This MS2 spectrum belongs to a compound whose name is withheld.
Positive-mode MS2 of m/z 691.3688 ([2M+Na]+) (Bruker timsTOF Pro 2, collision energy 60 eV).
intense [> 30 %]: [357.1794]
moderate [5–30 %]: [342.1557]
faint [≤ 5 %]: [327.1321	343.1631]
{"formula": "C18H26N2O4", "smiles": "C1CCCCN1C(=O)CNC(=O)CCc1cc(OC)ccc1OC"}
